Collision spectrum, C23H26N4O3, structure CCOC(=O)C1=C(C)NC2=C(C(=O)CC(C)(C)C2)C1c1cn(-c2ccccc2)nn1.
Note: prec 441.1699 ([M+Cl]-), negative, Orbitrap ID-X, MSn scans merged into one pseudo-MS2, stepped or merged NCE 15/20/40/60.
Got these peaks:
m/z 40.019 (I 82) [C2H2N-]  m/z 116.050 (I 1000) [C8H6N-]  m/z 144.056 (I 407) [C8H6N3-]  m/z 405.193 (I 383) [C23H25N4O3-]
